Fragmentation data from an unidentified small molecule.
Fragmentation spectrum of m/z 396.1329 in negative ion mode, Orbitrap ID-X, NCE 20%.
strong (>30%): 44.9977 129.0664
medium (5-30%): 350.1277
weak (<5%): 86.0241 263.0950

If [M+HCOO]- is correct, the neutral compound is 396.1329 - 44.9982 = 351.1347 Da.
Entry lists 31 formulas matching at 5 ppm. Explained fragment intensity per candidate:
C16H22N3O4P -0.3 ppm, 100%
C17H22ClN3O3 -0.8 ppm, 100%
C15H18FN5O4 +1.2 ppm, 100%
C16H14FN9 -2.6 ppm, 100%
C18H17F4N3 -3.3 ppm, 100%
Fragment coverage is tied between C17H22ClN3O3 and C16H14FN9; the assignment is C17H22ClN3O3 (-0.8 ppm, RDBE 8).
Fragments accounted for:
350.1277 C17H21ClN3O3-, loss of formic acid from the adduct (CH2O2)
129.0664 C5H9N2O2-, loss of C13H14ClNO3
86.0241 C3H4NO2-, loss of C15H19ClN2O3
Cleavage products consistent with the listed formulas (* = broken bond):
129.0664 *N1CCOC(C(N)=O)C1
Confirmed: NC(=O)C1CN(C(=O)NCC2(c3ccc(Cl)cc3)CCC2)CCO1 (C17H22ClN3O3).
